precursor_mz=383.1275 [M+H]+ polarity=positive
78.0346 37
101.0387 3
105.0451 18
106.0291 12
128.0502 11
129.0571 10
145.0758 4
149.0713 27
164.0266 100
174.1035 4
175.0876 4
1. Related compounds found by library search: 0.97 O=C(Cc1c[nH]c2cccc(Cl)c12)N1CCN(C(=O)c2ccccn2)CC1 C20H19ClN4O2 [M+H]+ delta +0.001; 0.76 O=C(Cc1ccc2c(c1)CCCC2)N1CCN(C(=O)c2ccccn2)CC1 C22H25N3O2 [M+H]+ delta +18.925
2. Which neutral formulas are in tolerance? C16H28FO3PS2 (+0.2 ppm), C20H19ClN4O2 (+1.5 ppm), C10H20ClFN10OS (-3.3 ppm), C10H22ClF3N6O2S (+9.6 ppm); 149 CHNOPSFCl formulas within 10 ppm
3. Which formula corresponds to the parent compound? C20H19ClN4O2
4. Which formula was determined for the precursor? C20H20ClN4O2+
5. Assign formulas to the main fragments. 164.0266 C9H7ClN+, 149.0713 C8H9N2O+, 106.0291 C6H4NO+, 105.0451 C6H5N2+, 78.0346 C5H4N+
6. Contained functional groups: amide; benzene ring; pyridine; indole; piperazine; aryl chloride
7. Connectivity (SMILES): O=C(Cc1c[nH]c2ccc(Cl)cc12)N1CCN(C(=O)c2ccccn2)CC1
8. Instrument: Bruker timsTOF Pro 2
9. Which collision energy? 60 eV
10. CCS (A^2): 175.9
